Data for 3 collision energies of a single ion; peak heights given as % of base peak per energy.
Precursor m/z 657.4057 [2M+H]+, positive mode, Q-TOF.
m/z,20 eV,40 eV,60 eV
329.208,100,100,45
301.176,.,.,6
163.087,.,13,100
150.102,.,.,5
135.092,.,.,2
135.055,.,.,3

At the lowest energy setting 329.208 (C17H25N6O+) is the base peak; at the highest, 163.087 (C9H11N2O+) is.
1. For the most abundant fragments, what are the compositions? 329.208 C17H25N6O+, 163.087 C9H11N2O+
2. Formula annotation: C17H24N6O
3. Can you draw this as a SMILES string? c1c(C(=O)NCc2nnc3n2CCCCC3)c(C2CCC2)nn1C
4. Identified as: 3-cyclobutyl-1-methyl-N-({5H,6H,7H,8H,9H-[1,2,4]triazolo[4,3-a]azepin-3-yl}methyl)-1H-pyrazole-4-carboxamide
